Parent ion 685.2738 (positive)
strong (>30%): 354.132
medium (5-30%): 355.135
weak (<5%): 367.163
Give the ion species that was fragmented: [2M+Na]+. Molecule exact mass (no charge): 331.1420. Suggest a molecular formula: C18H21NO5. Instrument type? Bruker timsTOF Pro 2. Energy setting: 40 eV. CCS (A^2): 258.0.
